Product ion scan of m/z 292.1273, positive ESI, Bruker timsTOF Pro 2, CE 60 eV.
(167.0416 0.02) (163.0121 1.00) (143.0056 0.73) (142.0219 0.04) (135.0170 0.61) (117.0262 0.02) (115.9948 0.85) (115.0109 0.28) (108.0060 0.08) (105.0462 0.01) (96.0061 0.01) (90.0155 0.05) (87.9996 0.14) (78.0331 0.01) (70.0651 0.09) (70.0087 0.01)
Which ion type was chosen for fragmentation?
[M+H]+
Neutral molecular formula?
C12H16F3N3O2
Product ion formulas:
163.0121 C5H2F3N2O+; 143.0056 C5HF2N2O+; 135.0170 C4H2F3N2+; 70.0651 C4H8N+
Resolved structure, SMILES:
CC(C)OC1CC(NC(=O)c2nc[nH]c2C(F)(F)F)C1
